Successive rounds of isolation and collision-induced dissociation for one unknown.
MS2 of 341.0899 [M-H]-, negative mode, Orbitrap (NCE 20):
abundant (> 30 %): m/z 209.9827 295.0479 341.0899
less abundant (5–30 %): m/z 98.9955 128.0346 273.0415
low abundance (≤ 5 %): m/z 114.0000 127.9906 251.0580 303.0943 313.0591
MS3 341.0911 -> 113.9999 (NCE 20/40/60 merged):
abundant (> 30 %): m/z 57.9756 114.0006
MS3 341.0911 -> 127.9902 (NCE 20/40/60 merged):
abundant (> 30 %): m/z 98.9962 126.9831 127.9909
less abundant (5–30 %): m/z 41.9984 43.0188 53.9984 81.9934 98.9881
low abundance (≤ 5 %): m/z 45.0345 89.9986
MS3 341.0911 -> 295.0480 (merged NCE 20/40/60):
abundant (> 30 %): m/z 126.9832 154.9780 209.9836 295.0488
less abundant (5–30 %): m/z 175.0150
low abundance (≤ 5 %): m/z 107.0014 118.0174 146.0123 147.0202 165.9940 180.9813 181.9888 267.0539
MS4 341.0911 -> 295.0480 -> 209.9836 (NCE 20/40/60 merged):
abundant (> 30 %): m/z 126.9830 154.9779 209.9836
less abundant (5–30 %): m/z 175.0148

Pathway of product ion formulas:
C15H18ClN2O5- -(C10H15NO4)-> C5H3ClNO-
C15H18ClN2O5- -(C2H6O)-> C13H12ClN2O4- -(C5H9O)-> C8H3ClN2O3-
Q: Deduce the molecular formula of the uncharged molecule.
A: C15H19ClN2O5
Q: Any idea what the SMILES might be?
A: CCOC(=O)CNC(=O)c1cnc(OC2CCOCC2)c(Cl)c1
